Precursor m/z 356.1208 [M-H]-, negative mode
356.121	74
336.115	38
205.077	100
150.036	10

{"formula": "C22H16FN3O", "fragments": "336.115 C22H14N3O-, 205.077 C14H9N2-, 150.036 C8H5FNO-", "neutral_losses": "FH (hydrogen fluoride) to 336.115", "groups": "amide, benzene ring, pyridine, aryl fluoride", "smiles": "O=C(NCc1ccccc1F)c1cc(-c2ccncc2)nc2ccccc12", "name": "N-[(2-fluorophenyl)methyl]-2-(pyridin-4-yl)quinoline-4-carboxamide", "instrument": "Bruker timsTOF Pro 2", "collision_energy": "20 eV", "ccs": "190.2"}
